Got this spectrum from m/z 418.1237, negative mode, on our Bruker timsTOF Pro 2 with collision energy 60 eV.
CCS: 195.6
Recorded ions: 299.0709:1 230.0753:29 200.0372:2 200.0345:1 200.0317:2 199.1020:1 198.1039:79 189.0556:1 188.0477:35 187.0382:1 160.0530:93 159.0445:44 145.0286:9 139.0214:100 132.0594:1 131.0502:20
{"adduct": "[M-H]-", "formula": "C23H21N3O3S", "smiles": "Cc1c(O)ccc2c(CSc3nnc(C4CC4)n3Cc3ccccc3)cc(=O)oc12", "name": "4-{[(4-benzyl-5-cyclopropyl-4H-1,2,4-triazol-3-yl)sulfanyl]methyl}-7-hydroxy-8-methyl-2H-chromen-2-one"}
